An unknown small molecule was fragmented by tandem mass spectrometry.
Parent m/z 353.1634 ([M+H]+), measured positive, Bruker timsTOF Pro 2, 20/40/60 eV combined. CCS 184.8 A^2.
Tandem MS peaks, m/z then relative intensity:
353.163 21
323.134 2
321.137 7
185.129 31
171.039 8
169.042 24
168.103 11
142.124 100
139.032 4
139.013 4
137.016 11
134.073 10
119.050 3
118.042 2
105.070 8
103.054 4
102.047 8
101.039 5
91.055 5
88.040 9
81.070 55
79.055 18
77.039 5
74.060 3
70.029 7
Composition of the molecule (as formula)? C18H25ClN2O3
Output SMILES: COCC(NC(=O)N1CCOCC2(CCC2)C1)c1ccc(Cl)cc1
